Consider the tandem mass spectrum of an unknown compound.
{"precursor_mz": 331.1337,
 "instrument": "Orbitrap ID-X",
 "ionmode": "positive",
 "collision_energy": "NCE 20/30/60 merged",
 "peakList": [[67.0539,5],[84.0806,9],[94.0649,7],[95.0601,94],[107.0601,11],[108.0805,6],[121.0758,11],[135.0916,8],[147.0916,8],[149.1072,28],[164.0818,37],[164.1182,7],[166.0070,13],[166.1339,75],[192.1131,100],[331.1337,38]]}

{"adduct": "[M+H]+", "formula": "C15H18N6OS", "smiles": "Cc1nsc(NC(=O)N2CCC(c3cnn(C)c3)CC2)c1C#N"}
